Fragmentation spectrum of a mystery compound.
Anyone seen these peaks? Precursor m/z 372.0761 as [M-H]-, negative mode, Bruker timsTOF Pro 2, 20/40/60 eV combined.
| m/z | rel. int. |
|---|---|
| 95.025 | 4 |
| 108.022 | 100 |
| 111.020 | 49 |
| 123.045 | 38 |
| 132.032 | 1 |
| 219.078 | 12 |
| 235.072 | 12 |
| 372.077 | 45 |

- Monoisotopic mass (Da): 373.0829
- Give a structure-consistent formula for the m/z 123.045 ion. C7H7O2-
- Top-ranked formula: C18H16ClN3O4
- SMILES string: COc1ccccc1OC(C)C(=O)Nc1nonc1-c1ccc(Cl)cc1
